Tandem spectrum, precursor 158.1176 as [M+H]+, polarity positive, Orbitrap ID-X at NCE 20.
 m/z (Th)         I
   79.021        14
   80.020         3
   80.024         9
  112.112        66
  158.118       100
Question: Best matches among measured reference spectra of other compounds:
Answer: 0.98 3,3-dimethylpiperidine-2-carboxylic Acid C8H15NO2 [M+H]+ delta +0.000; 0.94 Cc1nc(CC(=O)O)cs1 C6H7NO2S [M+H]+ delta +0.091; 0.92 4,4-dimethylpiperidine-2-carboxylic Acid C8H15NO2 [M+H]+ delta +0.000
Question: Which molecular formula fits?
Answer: C8H15NO2
Question: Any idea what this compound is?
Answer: (4-methylpiperidin-1-yl)acetic acid
Question: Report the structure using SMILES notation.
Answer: CC1CCN(CC(=O)O)CC1
